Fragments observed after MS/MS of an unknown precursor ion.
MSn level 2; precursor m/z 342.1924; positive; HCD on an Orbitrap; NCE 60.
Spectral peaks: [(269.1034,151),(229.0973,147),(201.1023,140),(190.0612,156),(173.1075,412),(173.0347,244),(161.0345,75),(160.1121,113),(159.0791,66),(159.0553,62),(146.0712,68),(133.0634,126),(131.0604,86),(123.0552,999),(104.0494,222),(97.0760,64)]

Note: [M+H]+ assumed; M = 342.1924 - 1.0073 = 341.1851 Da.
Against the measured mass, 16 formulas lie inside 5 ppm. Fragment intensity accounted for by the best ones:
C18H23N5O2 -0.2 ppm, 100%
C9H25FN9O2P -0.5 ppm, 47%
C10H25ClFN9O -1.0 ppm, 50%
C15H24FN5O3 -3.5 ppm, 69%
C16H28N3O3P -5.0 ppm, 69%
Fragment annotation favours C18H23N5O2, with a -0.2 ppm error and RDBE of 10.
Going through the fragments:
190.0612 C9H8N3O2+, loss of C9H16N2
173.1075 C11H13N2+, loss of C7H11N3O2
173.0347 C9H5N2O2+, loss of C9H19N3
123.0552 C6H7N2O+, loss of C12H17N3O
104.0494 C7H6N+, loss of C11H18N4O2
Output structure C1CCCCN1c1cc(NC(=O)c2cc(C)nn2C)ccc1C(N)=O, formula C18H23N5O2.
Isomers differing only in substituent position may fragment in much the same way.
